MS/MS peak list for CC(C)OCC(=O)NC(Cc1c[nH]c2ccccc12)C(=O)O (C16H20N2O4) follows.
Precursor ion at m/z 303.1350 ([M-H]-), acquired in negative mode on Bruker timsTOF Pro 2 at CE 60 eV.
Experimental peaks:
tall: [116.0506]
medium: [74.0255; 130.0637; 130.0673; 142.0682]
Ion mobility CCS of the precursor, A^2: 169.1
